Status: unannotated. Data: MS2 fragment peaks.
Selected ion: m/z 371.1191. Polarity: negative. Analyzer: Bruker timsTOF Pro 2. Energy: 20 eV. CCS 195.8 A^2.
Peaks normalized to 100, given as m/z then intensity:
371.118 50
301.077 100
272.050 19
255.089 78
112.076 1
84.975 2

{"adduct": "[M-H]-", "formula": "C18H20N4O3S", "smiles": "CCCC(=O)N1CSCC1C(=O)Nc1ccc(Oc2ncccn2)cc1"}
